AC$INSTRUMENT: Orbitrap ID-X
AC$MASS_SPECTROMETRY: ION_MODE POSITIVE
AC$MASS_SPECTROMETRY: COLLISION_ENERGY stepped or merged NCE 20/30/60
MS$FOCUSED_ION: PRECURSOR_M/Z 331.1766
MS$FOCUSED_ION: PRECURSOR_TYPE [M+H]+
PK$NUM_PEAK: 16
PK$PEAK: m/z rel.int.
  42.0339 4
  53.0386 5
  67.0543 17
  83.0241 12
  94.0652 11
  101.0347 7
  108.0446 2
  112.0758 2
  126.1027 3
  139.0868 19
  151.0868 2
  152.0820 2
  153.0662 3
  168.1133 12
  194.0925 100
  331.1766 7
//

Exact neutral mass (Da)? 330.1692
The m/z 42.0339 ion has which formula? C2H4N+
Composition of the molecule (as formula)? C17H22N4O3
Suggested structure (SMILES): CCOc1ccc(NC(=O)N2CCCC(c3nnc(C)o3)C2)cc1
